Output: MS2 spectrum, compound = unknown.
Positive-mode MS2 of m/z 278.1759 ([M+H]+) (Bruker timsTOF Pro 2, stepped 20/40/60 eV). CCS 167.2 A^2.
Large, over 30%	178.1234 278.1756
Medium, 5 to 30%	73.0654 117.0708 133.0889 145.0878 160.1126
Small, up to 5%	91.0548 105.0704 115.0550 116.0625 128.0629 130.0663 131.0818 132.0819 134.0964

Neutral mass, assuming [M+H]+: 278.1759 - 1.0073 = 277.1686 Da.
Even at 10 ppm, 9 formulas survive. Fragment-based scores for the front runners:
C13H24FNO4 -1.1 ppm, 8%
C16H23NO3 +3.0 ppm, 97%
C14H20FN5 -6.0 ppm, 93%
C10H24N5O2P +6.7 ppm, 78%
C9H20FN7O2 +8.6 ppm, 82%
The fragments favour C16H23NO3 (+3.0 ppm; RDBE 6).
So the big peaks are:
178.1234 C11H16NO+, loss of C5H8O2
160.1126 C11H14N+, loss of C5H10O3
145.0878 C7H13O3+, loss of C9H11N
133.0889 C9H11N+, loss of C7H13O3
130.0663 C9H8N+, loss of C7H16O3
117.0708 C9H9+, loss of C7H15NO3
115.0550 C9H7+, loss of C7H17NO3
91.0548 C7H7+, loss of C9H17NO3; benzyl/tropylium
73.0654 C4H9O+, loss of C12H15NO2
Annotated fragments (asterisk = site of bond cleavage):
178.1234 *N1CCOC(c2ccccc2C)C1
117.0708 *CC(*)c1ccccc1C
115.0550 *CC(*)c1ccccc1C
91.0548 *c1ccccc1C
Solution: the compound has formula C16H23NO3 and SMILES Cc1ccccc1C1CN(C(=O)C(C)(C)CO)CCO1.
